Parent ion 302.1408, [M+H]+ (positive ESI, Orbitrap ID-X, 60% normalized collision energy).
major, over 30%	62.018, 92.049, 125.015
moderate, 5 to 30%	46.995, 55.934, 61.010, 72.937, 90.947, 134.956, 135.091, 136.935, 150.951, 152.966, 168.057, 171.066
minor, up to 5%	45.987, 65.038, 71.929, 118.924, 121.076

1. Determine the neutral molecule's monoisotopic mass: 301.1346
2. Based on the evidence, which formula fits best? C17H20ClN3
3. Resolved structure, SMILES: Clc1cccc(CN2CCN(Cc3cccnc3)CC2)c1
